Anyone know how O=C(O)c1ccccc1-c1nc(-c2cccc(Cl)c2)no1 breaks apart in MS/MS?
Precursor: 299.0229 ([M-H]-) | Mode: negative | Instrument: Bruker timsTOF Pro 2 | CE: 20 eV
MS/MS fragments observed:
115.031(0.06) "C7H3N2-"; 118.030(0.40); 219.056(0.50) "C14H7N2O-"; 255.033(1.00) "C14H8ClN2O-"; 299.023(0.03) "C15H8ClN2O3-"
